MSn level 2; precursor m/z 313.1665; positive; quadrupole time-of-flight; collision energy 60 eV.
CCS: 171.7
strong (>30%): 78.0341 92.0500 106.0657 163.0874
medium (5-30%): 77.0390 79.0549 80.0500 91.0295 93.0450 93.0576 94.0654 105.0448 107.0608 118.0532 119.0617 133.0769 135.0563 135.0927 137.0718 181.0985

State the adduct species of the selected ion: [M+H]+. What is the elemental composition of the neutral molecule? C17H20N4O2. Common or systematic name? 4-(morpholin-4-yl)-N-[2-(pyridin-3-yl)ethyl]pyridine-2-carboxamide. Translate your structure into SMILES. O=C(NCCc1cccnc1)c1cc(N2CCOCC2)ccn1.
